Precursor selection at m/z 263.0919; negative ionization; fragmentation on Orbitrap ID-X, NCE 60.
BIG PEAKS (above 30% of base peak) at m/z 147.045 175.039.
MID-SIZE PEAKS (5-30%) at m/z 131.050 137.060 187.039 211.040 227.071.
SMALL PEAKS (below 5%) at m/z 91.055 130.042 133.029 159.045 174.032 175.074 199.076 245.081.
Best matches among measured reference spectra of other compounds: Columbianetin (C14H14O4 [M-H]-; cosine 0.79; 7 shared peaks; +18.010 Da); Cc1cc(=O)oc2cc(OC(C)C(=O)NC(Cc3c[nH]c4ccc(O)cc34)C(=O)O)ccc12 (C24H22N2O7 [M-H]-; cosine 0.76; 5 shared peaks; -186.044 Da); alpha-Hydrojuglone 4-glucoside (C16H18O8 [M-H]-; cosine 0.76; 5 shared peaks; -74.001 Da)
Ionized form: [M-H]-
Which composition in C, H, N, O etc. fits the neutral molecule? C14H16O5
Ion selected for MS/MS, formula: C14H15O5-
Which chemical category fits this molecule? Coumarins and derivatives
What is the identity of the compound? (+)-Peusedanol
Translate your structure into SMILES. CC(C)(O)C(O)Cc1cc2ccc(=O)oc2cc1O
Genus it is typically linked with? Peucedanum
